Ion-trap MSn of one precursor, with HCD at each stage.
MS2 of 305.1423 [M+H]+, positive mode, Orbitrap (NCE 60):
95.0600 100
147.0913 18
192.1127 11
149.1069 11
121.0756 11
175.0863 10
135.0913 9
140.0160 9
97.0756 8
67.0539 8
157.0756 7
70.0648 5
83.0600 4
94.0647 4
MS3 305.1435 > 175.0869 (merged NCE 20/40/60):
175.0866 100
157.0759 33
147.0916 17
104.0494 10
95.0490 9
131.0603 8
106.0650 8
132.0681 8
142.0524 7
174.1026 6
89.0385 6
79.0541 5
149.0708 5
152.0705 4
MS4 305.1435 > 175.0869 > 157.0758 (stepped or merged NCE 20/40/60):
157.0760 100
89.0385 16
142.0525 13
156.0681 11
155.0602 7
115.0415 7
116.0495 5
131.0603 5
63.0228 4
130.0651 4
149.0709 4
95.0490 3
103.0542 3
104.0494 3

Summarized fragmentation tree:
C15H21N4OS+ -(C5H10N2S)-> C10H11N2O+ -(H2O)-> C10H9N2+
1. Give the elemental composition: C15H20N4OS
2. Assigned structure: Cc1cscc1NC(=O)N1CCCC(c2ccn(C)n2)C1
